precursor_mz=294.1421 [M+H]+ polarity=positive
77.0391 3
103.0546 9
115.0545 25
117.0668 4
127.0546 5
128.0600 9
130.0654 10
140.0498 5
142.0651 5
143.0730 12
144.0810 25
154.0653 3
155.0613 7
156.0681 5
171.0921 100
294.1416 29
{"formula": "C15H17F2N3O", "precursor_ion": "C15H18F2N3O+", "fragments": "171.0921 C11H11N2+, 144.0810 C10H10N+, 143.0730 C10H9N+, 130.0654 C9H8N+, 115.0545 C9H7+", "diagnostic_ions": "77.0391 = phenyl", "groups": "alcohol, tertiary amine, benzene ring, pyrazole", "smiles": "Cn1nccc1-c1ccccc1CN1CC(O)(C(F)F)C1", "instrument": "Bruker timsTOF Pro 2", "collision_energy": "stepped 20/40/60 eV"}
